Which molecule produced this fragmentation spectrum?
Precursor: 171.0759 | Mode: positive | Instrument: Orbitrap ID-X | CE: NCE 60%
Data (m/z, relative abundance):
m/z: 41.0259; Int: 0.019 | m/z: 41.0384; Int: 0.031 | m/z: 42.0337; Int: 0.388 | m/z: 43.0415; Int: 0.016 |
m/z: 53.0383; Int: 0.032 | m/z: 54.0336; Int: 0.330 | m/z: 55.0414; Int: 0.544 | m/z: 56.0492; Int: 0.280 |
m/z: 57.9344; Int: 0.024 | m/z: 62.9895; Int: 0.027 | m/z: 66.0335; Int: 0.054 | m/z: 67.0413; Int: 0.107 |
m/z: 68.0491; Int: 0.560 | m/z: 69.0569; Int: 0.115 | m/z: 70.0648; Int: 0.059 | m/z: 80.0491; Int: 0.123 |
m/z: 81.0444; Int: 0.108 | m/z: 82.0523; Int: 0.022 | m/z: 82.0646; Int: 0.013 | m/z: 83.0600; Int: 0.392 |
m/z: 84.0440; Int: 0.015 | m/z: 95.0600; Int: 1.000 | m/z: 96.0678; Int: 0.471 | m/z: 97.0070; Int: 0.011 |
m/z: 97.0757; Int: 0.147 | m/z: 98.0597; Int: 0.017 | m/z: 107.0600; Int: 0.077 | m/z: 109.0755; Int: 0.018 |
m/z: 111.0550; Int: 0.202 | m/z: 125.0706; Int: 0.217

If [M+H]+ is correct, the neutral compound is 171.0759 - 1.0073 = 170.0686 Da.
Considering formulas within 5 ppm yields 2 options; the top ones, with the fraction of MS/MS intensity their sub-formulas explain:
C5H12F2N2S -1.8 ppm, 27%
C7H10N2O3 -3.0 ppm, 99%
Annotation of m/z 125.0706 as C6H9N2O+ requires C7H10N2O3; C5H12F2N2S cannot supply it.
With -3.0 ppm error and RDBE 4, C7H10N2O3 fits the fragments better than the alternatives.
Can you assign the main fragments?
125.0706 C6H9N2O+, loss of formic acid (or H2O + CO) (CH2O2)
111.0550 C5H7N2O+, loss of C2H4O2
97.0757 C5H9N2+, loss of C2H2O3
96.0678 C5H8N2+, loss of C2H3O3
95.0600 C5H7N2+, loss of C2H4O3
83.0600 C4H7N2+, loss of C3H4O3
80.0491 C5H6N+, loss of C2H5NO3
Annotated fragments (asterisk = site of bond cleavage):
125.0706 *C(O)Cc1cnn(C)c1
111.0550 *C(O)Cc1cnn(*)c1
97.0757 *Cc1cnn(C)c1
96.0678 *Cc1cnn(C)c1
The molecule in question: 2-hydroxy-3-(1-methyl-1H-pyrazol-4-yl)propanoic acid (C7H10N2O3), SMILES Cn1cc(CC(O)C(=O)O)cn1.
Remember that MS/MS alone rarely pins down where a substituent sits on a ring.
